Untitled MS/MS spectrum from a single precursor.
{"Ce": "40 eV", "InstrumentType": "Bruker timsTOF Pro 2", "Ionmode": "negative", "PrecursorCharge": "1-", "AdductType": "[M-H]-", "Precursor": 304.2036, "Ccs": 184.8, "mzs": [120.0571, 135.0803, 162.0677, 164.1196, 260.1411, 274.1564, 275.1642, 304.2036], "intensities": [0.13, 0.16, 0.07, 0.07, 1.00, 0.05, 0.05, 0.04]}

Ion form [M-H]-; neutral M computed as 304.2036 + 1.0073 = 305.2109.
Candidates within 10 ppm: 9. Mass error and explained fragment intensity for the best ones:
C10H27N9S -0.4 ppm, 87%
C17H27N3O2 +1.8 ppm, 100%
C12H28ClN7 +4.6 ppm, 77%
C15H26F3N3 +9.8 ppm, 15%
Chosen: C17H27N3O2. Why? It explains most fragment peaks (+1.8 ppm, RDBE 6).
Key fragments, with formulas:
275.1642 C15H21N3O2-, loss of C2H5
274.1564 C15H20N3O2-, loss of C2H6
260.1411 C14H18N3O2-, loss of C3H8
164.1196 C9H14N3-, loss of C8H12O2
162.0677 C8H8N3O-, loss of C9H18O
Identified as CCN(CC)c1ccc(NC(=O)C2CCOC2C(C)C)cn1 (molecular formula C17H27N3O2).
